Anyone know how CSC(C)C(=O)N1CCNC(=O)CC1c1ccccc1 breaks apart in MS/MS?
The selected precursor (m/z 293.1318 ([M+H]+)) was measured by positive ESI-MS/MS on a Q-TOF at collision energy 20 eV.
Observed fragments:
Ion m/z | abundance | annotation
87.056 | 14 | C3H7N2O+
131.050 | 100 | C9H7O+
145.080 | 17 | C6H13N2S+
146.064 | 11 | C6H12NOS+
163.090 | 11 | C6H15N2OS+
174.092 | 12 | C11H12NO+
293.133 | 8 | C15H21N2O2S+
